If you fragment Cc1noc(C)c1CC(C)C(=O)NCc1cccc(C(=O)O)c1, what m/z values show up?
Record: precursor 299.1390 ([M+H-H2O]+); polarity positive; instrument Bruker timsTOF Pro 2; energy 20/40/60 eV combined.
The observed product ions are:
Ion m/z,RA
77.039,0.06
79.055,0.04
91.054,0.04
96.081,0.06
107.049,0.06
110.061,0.09
115.055,0.05
130.065,0.04
134.061,0.10
136.076,0.15
138.092,0.17
144.081,0.10
157.089,0.04
166.087,0.04
168.082,0.04
299.139,1.00
